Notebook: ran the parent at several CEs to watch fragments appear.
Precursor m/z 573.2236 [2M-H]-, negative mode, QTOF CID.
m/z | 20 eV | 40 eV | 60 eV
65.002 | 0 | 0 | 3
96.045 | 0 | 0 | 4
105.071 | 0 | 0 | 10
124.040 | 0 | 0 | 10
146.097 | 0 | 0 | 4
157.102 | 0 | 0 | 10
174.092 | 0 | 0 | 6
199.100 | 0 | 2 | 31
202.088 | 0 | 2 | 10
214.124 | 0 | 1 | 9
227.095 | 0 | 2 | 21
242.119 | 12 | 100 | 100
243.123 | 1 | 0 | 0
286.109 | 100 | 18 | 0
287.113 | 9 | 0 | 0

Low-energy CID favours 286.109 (C16H16NO4-), whereas high-energy CID favours 242.119 (C15H16NO2-).
fragments: 286.109 C16H16NO4-; 242.119 C15H16NO2-
formula: C16H17NO4
smiles: Cc1ccc(C)c(CN(C)C(=O)c2cc(C(=O)O)co2)c1
